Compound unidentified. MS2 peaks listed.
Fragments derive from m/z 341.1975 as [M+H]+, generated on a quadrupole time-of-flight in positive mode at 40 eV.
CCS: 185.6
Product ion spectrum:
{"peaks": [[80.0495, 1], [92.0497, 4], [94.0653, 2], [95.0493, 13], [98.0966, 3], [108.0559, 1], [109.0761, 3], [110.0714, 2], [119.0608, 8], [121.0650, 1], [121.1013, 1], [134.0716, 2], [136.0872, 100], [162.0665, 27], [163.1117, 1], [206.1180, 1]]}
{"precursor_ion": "C19H25N4O2+", "formula": "C19H24N4O2", "rdbe": "10", "smiles": "Cc1ccc(C2CCCCCN2C(=O)Nc2ccc(C3CC3)nn2)o1", "name": "N-(6-cyclopropylpyridazin-3-yl)-2-(5-methylfuran-2-yl)azepane-1-carboxamide"}
